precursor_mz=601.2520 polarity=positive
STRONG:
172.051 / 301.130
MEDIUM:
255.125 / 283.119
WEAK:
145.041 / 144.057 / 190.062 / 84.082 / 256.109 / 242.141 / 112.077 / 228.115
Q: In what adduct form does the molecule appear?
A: [2M+H]+
Q: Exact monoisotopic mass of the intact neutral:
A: 300.1222
Q: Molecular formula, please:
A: C15H16N4O3
Q: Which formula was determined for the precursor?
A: C30H33N8O6+
Q: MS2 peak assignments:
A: 301.130 C15H17N4O3+; 283.119 C15H15N4O2+; 255.125 C14H15N4O+; 172.051 C9H6N3O+; 144.057 C8H6N3+
Q: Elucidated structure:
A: c1c(C(=O)N2CCCC(C(=O)O)C2)cccc1-n1cncn1
Q: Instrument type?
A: Bruker timsTOF Pro 2
Q: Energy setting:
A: 60 eV
Q: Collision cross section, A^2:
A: 230.2
